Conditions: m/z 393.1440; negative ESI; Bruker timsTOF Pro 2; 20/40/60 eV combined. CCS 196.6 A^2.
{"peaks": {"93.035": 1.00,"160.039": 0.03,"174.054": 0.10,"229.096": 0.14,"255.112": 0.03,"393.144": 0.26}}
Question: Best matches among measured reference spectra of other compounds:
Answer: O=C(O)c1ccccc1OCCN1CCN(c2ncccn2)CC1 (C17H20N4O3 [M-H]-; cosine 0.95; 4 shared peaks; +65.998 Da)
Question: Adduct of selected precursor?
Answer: [M-H]-
Question: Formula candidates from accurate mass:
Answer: C20H21F3N2O3 (+2.2 ppm), C19H26ClF3O3 (-2.5 ppm), C15H30ClF2O5P (+6.4 ppm); 137 CHNOPSFCl formulas within 10 ppm
Question: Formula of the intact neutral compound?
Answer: C20H21F3N2O3
Question: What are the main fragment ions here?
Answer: 229.096 C11H12F3N2-, 174.054 C8H7F3N-, 160.039 C7H5F3N-
Question: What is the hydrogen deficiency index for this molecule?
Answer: 10
Question: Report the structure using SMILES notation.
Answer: O(CCN1CCN(c2cccc(C(F)(F)F)c2)CC1)c1ccccc1C(=O)O
Question: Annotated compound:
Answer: 2-(2-{4-[3-(trifluoromethyl)phenyl]piperazin-1-yl}ethoxy)benzoic acid
